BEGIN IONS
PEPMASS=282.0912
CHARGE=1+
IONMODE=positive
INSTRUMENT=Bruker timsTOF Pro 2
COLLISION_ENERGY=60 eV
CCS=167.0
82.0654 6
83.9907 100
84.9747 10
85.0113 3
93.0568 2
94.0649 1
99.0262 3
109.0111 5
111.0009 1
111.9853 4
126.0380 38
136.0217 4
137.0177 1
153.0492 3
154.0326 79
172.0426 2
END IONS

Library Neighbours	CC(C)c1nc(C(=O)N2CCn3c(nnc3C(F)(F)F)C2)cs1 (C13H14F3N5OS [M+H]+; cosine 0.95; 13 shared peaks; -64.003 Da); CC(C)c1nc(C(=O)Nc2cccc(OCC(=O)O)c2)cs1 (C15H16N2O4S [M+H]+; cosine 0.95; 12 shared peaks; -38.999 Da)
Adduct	[M+H]+
Formula	C12H15N3O3S
Smiles	CC(C)c1nc(C(=O)NC2CCC(=O)NC2=O)cs1
